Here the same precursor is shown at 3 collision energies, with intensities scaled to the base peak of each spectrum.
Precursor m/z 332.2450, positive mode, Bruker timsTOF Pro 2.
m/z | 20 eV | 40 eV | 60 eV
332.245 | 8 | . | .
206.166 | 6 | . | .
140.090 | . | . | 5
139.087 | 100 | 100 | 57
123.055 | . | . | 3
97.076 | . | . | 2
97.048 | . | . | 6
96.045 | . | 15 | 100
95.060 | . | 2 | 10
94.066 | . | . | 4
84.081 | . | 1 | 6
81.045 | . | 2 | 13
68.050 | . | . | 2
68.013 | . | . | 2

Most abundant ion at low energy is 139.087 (C7H11N2O+); at high energy it is 96.045 (C5H6NO+).
ADDUCT: [M+H]+
FORMULA: C18H29N5O
SMILES: CCN1CCCC(CN(C)Cc2cc(C)on2)C1c1cnn(C)c1
